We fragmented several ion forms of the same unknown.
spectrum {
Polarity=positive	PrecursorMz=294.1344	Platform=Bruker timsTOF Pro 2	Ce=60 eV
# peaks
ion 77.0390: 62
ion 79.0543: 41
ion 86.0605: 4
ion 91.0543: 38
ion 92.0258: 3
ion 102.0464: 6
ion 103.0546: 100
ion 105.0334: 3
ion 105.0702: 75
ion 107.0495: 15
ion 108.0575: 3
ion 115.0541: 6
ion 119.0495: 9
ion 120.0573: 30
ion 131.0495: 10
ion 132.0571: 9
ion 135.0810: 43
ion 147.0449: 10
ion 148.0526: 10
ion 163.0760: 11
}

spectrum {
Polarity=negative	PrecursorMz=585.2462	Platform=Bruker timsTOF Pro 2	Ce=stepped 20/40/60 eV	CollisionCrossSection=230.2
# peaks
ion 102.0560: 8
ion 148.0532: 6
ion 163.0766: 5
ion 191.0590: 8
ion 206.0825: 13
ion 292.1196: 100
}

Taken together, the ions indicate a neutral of 293.1271 from 294.1344 as [M+H]+, 293.1267 from 585.2462 as [2M-H]-.
1. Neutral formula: C15H19NO5
2. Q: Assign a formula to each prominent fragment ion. from the [2M-H]- precursor, 292.1196 C15H18NO5-; 206.0825 C11H12NO3-; 191.0590 C10H9NO3-; 148.0532 C9H8O2-; 102.0560 C4H8NO2-
3. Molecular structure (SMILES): COc1ccc2c(c1)CC(C(=O)NCC(C)C(=O)O)CO2
